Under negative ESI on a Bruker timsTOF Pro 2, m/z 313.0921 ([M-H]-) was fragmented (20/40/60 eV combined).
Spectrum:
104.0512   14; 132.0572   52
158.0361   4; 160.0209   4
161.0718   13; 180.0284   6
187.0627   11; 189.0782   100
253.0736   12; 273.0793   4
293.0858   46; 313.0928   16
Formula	C13H13F3N4O2
Smiles	O=C(CCC(F)(F)F)NCC(=O)Nc1ccc2c[nH]nc2c1
